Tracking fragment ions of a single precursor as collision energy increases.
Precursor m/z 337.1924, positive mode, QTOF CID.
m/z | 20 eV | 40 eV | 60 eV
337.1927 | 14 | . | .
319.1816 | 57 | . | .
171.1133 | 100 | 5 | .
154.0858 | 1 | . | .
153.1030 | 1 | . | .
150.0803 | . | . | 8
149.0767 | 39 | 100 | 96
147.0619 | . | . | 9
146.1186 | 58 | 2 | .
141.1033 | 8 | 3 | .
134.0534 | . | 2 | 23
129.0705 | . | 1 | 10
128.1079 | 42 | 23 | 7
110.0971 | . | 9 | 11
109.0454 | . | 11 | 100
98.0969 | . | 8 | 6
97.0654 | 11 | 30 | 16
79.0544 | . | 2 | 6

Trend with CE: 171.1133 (C8H15N2O2+) dominant early, 109.0454 (C7H6F+) dominant late.
Q: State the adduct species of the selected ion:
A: [M+H]+
Q: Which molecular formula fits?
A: C18H25FN2O3
Q: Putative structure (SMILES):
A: C1(NC(=O)N(C)CC2(O)CCOCC2)CCCc2cc(F)ccc21
Q: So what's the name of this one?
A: 1-(6-fluoro-1,2,3,4-tetrahydronaphthalen-1-yl)-3-[(4-hydroxyoxan-4-yl)methyl]-3-methylurea
